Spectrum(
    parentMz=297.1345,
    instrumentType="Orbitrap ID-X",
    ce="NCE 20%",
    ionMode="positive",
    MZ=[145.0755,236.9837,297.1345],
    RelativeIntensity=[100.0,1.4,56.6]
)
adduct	[M+H]+
candidate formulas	C16H16N4O2 (-0.3 ppm), C11H17ClN8 (+2.5 ppm), C15H20O6 (+4.2 ppm); 17 CHNOPSFCl formulas within 5 ppm
formula	C16H16N4O2
precursor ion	C16H17N4O2+
fragments	145.0755 C9H9N2+
rdbe	11
smiles	CC(NC(=O)c1cc(C2CC2)on1)c1nc2ccccc2[nH]1
